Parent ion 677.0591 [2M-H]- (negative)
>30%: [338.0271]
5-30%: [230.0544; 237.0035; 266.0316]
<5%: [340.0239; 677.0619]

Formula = C13H8ClF2N5O2
Precursor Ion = C26H15Cl2F4N10O4-
Smiles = O=C(O)Cn1cc(C=C(Cl)c2nc3cc(F)c(F)cc3[nH]2)nn1
Name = 2-{4-[2-chloro-2-(5,6-difluoro-1H-1,3-benzodiazol-2-yl)ethenyl]-1H-1,2,3-triazol-1-yl}acetic acid
Instrument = Bruker timsTOF Pro 2
Collision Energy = 20 eV
Ccs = 232.8
